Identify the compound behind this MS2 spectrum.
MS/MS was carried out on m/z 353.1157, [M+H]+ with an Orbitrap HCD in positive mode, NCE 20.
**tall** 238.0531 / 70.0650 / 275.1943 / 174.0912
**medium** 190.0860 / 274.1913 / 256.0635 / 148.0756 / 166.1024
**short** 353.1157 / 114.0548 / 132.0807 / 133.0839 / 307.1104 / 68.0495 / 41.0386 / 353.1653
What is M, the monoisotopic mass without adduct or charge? 352.1093. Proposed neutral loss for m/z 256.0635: C5H7NO. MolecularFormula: C16H20N2O5S. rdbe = 8. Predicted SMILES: C=CCN(CC(=O)O)S(=O)(=O)c1ccc2c(c1)CCCN2C(C)=O.
